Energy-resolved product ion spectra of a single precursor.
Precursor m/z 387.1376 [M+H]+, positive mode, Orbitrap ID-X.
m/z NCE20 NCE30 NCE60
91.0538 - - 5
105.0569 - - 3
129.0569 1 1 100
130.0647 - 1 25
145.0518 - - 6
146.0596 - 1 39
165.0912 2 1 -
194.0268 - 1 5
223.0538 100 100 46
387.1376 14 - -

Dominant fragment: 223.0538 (C10H11N2O2S+) at low energy, 129.0569 (C9H7N+) at high energy.
1. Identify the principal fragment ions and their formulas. 223.0538 C10H11N2O2S+; 146.0596 C9H8NO+; 130.0647 C9H8N+; 129.0569 C9H7N+
2. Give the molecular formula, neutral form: C20H22N2O4S
3. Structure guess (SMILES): CCOc1ccc(C(CO)N(C)S(=O)(=O)c2cccc3cnccc23)cc1
